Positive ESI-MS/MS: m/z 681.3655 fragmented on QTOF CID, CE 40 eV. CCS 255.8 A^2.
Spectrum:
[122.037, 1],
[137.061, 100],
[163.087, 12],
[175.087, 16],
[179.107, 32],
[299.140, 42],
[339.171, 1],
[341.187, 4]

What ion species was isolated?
[2M+H]+
Which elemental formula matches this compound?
C20H24N2O3
Precursor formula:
C40H49N4O6+
Best-matching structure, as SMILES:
COc1cc(CNc2ccc3c(c2)C(=O)NCC3)ccc1OC(C)C
